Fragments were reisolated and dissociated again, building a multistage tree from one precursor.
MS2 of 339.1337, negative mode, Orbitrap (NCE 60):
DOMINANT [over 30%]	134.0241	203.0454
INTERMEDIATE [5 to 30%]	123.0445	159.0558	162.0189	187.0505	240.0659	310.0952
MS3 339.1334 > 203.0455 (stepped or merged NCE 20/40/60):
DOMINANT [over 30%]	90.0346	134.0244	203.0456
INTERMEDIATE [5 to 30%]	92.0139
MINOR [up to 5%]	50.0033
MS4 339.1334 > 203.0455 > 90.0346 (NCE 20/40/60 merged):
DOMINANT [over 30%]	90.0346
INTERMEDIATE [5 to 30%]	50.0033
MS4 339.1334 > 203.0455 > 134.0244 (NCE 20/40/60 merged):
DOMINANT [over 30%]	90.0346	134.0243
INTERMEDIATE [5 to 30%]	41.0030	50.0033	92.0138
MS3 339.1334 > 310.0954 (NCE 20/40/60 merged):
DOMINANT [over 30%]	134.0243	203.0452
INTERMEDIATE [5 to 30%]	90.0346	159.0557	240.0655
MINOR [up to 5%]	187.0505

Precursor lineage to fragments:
C19H19N2O4- -(C9H12O)-> C10H7N2O3-
C19H19N2O4- -(C2H5)-> C17H14N2O4-
adduct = [M-H]-
formula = C19H20N2O4
smiles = CCOc1ccc(-c2n[nH]c(C)c2Oc2cccc(OC)c2)c(O)c1
